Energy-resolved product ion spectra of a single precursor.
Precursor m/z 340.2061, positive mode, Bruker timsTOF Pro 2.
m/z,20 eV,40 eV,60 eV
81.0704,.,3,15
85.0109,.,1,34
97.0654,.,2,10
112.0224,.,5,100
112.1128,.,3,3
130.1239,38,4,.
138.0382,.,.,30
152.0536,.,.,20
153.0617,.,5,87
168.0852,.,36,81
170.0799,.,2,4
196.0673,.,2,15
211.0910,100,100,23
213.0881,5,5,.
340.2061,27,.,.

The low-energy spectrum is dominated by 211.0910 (C10H15N2OS+), the high-energy spectrum by 112.0224 (C5H6NS+).
adduct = [M+H]+
fragments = 211.0910 C10H15N2OS+, 196.0673 C9H12N2OS+, 168.0852 C9H14NS+, 153.0617 C8H11NS+, 152.0536 C8H10NS+, 138.0382 C7H8NS+, 130.1239 C7H16NO+, 112.0224 C5H6NS+
formula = C17H29N3O2S
smiles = CN(CC1CCCC1O)C(=O)NCCc1csc(C(C)(C)C)n1
name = 1-[2-(2-tert-butyl-1,3-thiazol-4-yl)ethyl]-3-[(2-hydroxycyclopentyl)methyl]-3-methylurea
